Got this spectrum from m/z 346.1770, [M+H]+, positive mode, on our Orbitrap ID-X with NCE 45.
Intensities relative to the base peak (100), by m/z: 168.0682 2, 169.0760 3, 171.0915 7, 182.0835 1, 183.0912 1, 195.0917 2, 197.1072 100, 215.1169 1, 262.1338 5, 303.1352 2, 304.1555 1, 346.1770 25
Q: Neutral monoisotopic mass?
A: 345.1702
Q: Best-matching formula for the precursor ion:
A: C19H20N7+
Q: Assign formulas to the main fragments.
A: 197.1072 C13H13N2+, 171.0915 C11H11N2+
Q: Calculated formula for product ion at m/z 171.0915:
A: C11H11N2+
Q: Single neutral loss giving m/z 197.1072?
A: C6H7N5
Q: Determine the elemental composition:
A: C19H19N7
Q: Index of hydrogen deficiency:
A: 14
Q: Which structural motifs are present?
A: pyridine, piperidine, pyrimidine
Q: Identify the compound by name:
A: 2-(1-{5-methyl-[1,2,4]triazolo[1,5-a]pyrimidin-7-yl}piperidin-4-yl)-1,8-naphthyridine
Q: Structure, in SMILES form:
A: Cc1cc(N2CCC(c3ccc4cccnc4n3)CC2)n2ncnc2n1
